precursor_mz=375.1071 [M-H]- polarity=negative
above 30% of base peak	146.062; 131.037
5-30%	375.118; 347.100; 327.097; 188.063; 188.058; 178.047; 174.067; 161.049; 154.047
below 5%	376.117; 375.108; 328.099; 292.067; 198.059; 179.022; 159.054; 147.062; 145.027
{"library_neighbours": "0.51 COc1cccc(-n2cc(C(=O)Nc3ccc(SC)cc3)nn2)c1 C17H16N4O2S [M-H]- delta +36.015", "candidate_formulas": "C18H15F3N4O2 (-0.9 ppm), C10H17ClF4N8O (-1.7 ppm), C10H20ClF3N8S (-7.6 ppm), C15H19F3N4O2S (-9.9 ppm); 131 CHNOPSFCl formulas within 10 ppm", "formula": "C18H15F3N4O2", "smiles": "COc1cccc(-n2cc(C(=O)NCC(F)(F)c3cccc(F)c3)nn2)c1", "name": "N-[2,2-difluoro-2-(3-fluorophenyl)ethyl]-1-(3-methoxyphenyl)-1H-1,2,3-triazole-4-carboxamide", "instrument": "Bruker timsTOF Pro 2", "collision_energy": "stepped 20/40/60 eV", "ccs": "182.4"}
